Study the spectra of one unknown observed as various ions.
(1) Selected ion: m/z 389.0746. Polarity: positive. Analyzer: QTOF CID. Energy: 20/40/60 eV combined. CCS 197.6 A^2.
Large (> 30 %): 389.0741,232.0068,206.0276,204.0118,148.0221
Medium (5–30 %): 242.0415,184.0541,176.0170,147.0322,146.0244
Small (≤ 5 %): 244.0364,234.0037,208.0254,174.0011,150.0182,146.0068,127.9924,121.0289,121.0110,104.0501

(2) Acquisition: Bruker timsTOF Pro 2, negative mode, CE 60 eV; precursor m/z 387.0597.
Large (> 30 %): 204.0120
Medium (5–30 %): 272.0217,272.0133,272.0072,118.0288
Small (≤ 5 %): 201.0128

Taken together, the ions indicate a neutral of 388.0673 from 389.0746 as [M+H]+, 388.0670 from 387.0597 as [M-H]-.
Molecular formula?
C17H16N4O3S2
Determine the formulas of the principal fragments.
from the [M+H]+ precursor, 232.0068 C11H6NO3S+, 206.0276 C10H8NO2S+, 204.0118 C10H6NO2S+, 176.0170 C9H6NOS+, 148.0221 C8H6NS+
Inferred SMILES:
CC(C)(C)c1nnc(NC(=O)c2cnc(-c3ccc4c(c3)OCO4)s2)s1
